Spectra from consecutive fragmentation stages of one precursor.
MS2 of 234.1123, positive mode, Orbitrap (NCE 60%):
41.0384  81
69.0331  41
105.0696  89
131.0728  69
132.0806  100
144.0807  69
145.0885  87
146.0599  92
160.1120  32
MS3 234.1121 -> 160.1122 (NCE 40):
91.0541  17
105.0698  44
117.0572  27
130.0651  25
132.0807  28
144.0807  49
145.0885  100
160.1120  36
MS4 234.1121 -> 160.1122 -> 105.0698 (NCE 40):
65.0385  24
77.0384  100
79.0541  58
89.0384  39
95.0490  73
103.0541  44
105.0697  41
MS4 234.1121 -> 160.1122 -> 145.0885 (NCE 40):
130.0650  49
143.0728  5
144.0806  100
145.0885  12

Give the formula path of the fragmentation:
C13H16NO3+ -(C2H2O3)-> C11H14N+ -(C3H5N)-> C8H9+
C13H16NO3+ -(C2H2O3)-> C11H14N+ -(CH3)-> C10H11N+
Adduct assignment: [M+H]+. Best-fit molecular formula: C13H15NO3. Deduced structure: Cc1ccc(N2CCC(C(=O)O)C2=O)cc1C.
